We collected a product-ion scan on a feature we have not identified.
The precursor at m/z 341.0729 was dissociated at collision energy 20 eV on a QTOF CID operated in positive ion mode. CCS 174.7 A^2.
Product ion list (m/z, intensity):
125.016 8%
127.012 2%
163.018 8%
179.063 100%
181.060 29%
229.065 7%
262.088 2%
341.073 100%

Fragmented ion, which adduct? [M+H]+. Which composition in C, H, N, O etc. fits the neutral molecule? C15H17ClN2O3S. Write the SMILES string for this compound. CS(=O)(=O)Cc1noc(C2(c3ccc(Cl)cc3)CCCC2)n1.
